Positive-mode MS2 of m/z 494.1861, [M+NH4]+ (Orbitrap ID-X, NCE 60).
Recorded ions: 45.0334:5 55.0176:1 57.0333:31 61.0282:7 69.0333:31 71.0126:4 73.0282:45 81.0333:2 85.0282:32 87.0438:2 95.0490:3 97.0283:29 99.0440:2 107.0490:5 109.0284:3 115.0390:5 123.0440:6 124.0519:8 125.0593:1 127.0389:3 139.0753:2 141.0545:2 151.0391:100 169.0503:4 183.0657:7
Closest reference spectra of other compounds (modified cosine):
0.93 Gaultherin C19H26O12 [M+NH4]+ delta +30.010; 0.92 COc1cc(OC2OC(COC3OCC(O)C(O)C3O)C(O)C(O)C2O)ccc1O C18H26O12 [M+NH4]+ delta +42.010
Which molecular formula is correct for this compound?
C20H28O13
Give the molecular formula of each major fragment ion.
151.0391 C8H7O3+, 124.0519 C7H8O2+, 97.0283 C5H5O2+, 85.0282 C4H5O2+, 73.0282 C3H5O2+, 69.0333 C4H5O+, 61.0282 C2H5O2+, 57.0333 C3H5O+
Detected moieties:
ester; alcohol; methoxy; glycoside; benzene ring
Which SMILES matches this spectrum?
C1(O)COC(OCC2OC(Oc3cc(OC)ccc3C(=O)OC)C(O)C(O)C2O)C(O)C1O
State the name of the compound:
Primeverin
